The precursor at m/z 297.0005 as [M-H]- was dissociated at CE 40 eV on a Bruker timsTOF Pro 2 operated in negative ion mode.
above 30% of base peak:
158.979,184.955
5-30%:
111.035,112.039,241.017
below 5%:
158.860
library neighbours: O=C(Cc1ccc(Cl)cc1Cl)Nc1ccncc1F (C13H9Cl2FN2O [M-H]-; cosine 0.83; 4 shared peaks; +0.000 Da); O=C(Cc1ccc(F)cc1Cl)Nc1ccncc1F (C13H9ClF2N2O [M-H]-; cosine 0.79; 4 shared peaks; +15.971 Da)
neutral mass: 298.0076
formula: C13H9Cl2FN2O
fragments: 241.017 C13H6ClN2O-, 184.955 C8H3Cl2O-, 111.035 C5H4FN2-
smiles: O=C(Cc1cc(Cl)ccc1Cl)Nc1ccncc1F
